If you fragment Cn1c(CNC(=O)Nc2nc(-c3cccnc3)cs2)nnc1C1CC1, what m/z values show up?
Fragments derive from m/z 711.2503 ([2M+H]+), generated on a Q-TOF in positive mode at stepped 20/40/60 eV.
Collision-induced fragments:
masses = np.array([136.0874, 153.1136, 178.0436, 179.0928, 204.0227, 356.1292])
heights = np.array([7, 28, 29, 100, 3, 100])
